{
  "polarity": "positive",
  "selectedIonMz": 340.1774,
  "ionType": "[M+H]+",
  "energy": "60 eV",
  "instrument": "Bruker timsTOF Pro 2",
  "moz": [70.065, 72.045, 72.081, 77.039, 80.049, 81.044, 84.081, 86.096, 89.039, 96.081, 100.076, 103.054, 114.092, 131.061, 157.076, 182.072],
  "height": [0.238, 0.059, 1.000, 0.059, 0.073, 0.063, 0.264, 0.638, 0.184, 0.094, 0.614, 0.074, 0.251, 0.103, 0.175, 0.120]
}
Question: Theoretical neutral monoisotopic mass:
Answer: 339.1695
Question: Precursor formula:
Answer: C18H22N5O2+
Question: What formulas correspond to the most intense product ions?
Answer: 100.076 C5H10NO+, 86.096 C5H12N+, 72.081 C4H10N+
Question: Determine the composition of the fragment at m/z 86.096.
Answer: C5H12N+
Question: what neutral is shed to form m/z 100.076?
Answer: C13H12N4O
Question: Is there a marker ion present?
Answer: 100.076 = methylene-morpholinium
Question: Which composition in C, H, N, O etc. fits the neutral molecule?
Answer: C18H21N5O2
Question: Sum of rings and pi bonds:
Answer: 11
Question: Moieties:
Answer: tertiary amine, benzene ring, morpholine, pyrazole
Question: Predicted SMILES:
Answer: C1C(C)OC(c2nnc(-c3ccc(Cn4cccn4)cc3)o2)CN1C
Question: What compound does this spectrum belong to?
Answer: (2R,6R)-2,4-dimethyl-6-(5-{4-[(1H-pyrazol-1-yl)methyl]phenyl}-1,3,4-oxadiazol-2-yl)morpholine
